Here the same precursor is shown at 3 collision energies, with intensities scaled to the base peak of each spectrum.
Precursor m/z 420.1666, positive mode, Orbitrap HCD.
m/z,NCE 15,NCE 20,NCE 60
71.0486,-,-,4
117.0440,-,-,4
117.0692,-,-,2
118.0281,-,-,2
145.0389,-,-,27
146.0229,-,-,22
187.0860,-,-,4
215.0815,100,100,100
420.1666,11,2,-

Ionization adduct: [M+H]+
Main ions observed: 215.0815 C12H11N2O2+
Write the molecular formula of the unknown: C22H21N5O4
Molecule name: N-{[5-(PHENOXYMETHYL)-1,2,4-OXADIAZOL-3-YL]METHYL}-4-[5-(PROPAN-2-YL)-1,2,4-OXADIAZOL-3-YL]BENZAMIDE
Predicted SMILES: CC(C)c1nc(-c2ccc(C(=O)NCc3noc(COc4ccccc4)n3)cc2)no1
